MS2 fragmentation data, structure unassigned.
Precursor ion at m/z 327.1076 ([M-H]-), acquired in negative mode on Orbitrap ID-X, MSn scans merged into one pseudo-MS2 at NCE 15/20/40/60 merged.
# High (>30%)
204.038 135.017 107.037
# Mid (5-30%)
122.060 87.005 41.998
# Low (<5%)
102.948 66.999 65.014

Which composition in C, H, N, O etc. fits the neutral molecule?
C14H15F3N4O2
What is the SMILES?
COc1cccc(NC(=O)NCCn2ccc(C(F)(F)F)n2)c1
